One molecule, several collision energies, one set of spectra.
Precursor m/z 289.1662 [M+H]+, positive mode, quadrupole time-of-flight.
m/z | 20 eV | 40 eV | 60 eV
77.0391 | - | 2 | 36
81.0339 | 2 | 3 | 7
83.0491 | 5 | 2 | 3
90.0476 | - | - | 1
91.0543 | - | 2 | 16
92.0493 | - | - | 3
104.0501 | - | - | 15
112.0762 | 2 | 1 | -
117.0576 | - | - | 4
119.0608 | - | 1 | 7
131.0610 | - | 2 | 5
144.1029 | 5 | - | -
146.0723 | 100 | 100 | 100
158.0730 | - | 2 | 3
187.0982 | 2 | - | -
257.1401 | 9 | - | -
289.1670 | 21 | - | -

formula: C15H20N4O2
smiles: COC1(CNCc2nncn2-c2ccccc2)CCOC1
name: [(3-methoxyoxolan-3-yl)methyl][(4-phenyl-4H-1,2,4-triazol-3-yl)methyl]amine
